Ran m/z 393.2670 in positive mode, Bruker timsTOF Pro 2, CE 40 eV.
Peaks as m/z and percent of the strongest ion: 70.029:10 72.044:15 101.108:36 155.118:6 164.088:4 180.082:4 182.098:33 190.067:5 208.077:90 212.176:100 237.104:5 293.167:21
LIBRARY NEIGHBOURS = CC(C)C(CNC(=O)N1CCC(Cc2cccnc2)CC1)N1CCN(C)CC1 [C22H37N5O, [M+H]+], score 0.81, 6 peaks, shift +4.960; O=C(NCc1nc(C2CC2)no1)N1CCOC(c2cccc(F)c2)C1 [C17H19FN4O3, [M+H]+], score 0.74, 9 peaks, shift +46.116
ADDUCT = [M+H]+
FORMULA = C21H33FN4O2
FRAGMENTS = 212.176 C11H22N3O+, 208.077 C11H11FNO2+, 101.108 C5H13N2+
SMILES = CC(C)C(CNC(=O)N1CCOC(c2cccc(F)c2)C1)N1CCN(C)CC1
